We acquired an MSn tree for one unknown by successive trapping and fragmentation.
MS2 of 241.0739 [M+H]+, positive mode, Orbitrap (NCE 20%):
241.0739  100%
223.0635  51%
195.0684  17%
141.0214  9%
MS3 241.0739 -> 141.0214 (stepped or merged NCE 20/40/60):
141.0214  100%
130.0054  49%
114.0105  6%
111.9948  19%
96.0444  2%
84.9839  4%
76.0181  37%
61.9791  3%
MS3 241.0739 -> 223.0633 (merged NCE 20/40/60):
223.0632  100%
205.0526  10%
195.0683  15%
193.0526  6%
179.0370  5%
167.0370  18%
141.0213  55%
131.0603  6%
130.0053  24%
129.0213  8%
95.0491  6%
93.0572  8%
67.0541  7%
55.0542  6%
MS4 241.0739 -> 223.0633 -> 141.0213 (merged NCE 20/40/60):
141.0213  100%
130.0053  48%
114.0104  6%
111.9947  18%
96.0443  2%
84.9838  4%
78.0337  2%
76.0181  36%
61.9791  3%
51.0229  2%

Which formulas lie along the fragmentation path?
C11H14ClN2O2+ -(C5H8O2)-> C6H6ClN2+
C11H14ClN2O2+ -(H2O)-> C11H12ClN2O+ -(C5H6O)-> C6H6ClN2+
Based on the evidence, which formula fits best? C11H13ClN2O2
Write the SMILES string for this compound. O=C(O)C1CCN(c2ccc(Cl)cn2)CC1
